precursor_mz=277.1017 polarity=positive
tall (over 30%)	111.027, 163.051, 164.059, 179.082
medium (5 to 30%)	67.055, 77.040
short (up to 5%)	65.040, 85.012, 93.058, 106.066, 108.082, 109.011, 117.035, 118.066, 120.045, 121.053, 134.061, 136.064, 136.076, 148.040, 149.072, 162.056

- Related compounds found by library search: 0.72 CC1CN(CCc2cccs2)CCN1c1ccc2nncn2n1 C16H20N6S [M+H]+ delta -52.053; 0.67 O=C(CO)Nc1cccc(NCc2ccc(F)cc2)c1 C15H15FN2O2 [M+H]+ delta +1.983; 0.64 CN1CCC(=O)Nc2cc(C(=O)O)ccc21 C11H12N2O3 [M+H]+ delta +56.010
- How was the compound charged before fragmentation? [M+H]+
- Provide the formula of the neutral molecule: C14H16N2O2S
- Which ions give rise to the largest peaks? 179.082 C9H11N2O2+, 164.059 C8H8N2O2+, 163.051 C8H7N2O2+, 111.027 C6H7S+, 77.040 C6H5+
- Which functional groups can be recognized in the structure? amide; methoxy; aniline nitrogen; benzene ring; thiophene
- Annotation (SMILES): COc1ccc(C(N)=O)cc1NCCc1cccs1
- Instrument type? Bruker timsTOF Pro 2
- Collision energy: 40 eV
- CCS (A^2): 164.3
